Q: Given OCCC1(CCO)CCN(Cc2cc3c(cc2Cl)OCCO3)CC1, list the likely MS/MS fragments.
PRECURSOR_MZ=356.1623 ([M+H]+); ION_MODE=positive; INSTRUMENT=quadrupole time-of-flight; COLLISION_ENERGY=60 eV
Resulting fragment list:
strong (>30%): 183.0214 [C9H8ClO2+] 157.0054 [C7H6ClO2+]
medium (5-30%): 91.0551 [C7H7+] 155.0263 [C8H8ClO+] 111.0004 [C6H4Cl+] 138.9956 [C7H4ClO+] 127.0314 [C7H8Cl+] 165.0107 [C9H6ClO+]
Ion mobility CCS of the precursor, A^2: 185.0
